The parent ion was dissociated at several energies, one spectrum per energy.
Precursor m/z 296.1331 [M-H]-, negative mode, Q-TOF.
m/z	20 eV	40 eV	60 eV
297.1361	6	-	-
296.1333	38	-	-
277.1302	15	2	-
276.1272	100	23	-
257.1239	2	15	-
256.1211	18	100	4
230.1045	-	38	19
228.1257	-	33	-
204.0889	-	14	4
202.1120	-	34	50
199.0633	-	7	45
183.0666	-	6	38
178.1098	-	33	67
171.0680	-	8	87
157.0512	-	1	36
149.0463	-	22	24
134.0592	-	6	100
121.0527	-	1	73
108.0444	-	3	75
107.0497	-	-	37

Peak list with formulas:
276.1272 C13H15FN5O-; 256.1211 C13H14N5O-; 230.1045 C11H12N5O-; 228.1257 C12H14N5-; 204.0889 C9H10N5O-; 199.0633 C10H7N4O-; 183.0666 C10H7N4-; 178.1098 C8H12N5-
What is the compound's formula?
C13H17F2N5O
Best-matching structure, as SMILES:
C1CN(c2ncc(NC(=O)C3CC(F)(F)C3)cn2)CCN1
What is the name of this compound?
3,3-difluoro-N-[2-(piperazin-1-yl)pyrimidin-5-yl]cyclobutane-1-carboxamide
